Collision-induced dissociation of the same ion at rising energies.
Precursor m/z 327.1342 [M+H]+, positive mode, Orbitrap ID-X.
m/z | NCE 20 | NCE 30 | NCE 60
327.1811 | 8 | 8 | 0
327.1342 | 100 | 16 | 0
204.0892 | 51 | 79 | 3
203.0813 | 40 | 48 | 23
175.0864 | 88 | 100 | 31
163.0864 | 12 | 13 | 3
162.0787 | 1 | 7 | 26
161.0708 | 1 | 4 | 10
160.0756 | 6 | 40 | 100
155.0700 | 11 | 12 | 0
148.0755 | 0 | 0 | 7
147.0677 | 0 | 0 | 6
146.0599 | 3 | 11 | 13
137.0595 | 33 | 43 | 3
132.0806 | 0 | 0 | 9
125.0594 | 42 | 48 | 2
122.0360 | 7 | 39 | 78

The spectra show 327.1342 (C18H19N2O4+) as the strongest signal at low energy, with 160.0756 (C10H10NO+) taking its place at high energy.
FRAGMENTS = 204.0892 C11H12N2O2+, 203.0813 C11H11N2O2+, 175.0864 C10H11N2O+, 163.0864 C9H11N2O+, 162.0787 C9H10N2O+, 160.0756 C10H10NO+, 146.0599 C9H8NO+, 137.0595 C8H9O2+
FORMULA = C18H18N2O4
SMILES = O=C1Cc2cc(NC(=O)COc3ccccc3OC)ccc2N1C
